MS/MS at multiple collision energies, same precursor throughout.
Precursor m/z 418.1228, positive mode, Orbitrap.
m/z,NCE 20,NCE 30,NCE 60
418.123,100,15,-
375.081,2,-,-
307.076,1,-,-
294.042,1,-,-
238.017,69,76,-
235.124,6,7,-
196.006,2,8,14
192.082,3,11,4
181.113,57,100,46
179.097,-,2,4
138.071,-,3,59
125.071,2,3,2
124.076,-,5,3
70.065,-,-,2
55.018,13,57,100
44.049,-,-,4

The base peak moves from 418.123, C20H21FN3O4S+, at the lowest energy to 55.018, C3H3O+, at the highest.
Question: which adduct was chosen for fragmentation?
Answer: [M+H]+
Question: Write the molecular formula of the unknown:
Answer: C20H20FN3O4S
Question: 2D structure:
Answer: O=C(CCN1C(=O)c2ccccc2S1(=O)=O)N1CCN(c2ccccc2F)CC1
